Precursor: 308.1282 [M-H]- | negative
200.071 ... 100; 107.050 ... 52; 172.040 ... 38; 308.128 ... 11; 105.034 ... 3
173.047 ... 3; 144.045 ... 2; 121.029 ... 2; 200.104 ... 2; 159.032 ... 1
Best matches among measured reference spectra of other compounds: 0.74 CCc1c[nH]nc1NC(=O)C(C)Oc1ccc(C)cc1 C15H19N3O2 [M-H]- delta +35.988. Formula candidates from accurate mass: C7H19F4N7S (-1.3 ppm), C17H21F2NS (-2.6 ppm), C12H24FN3OS2 (+3.2 ppm), C19H19NO3 (-3.3 ppm); 18 CHNOPSFCl formulas within 5 ppm. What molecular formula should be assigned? C19H19NO3. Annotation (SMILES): O=c1c(CCCOCc2ccccc2)c(O)[nH]c2ccccc12. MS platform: Orbitrap ID-X. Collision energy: NCE 45.
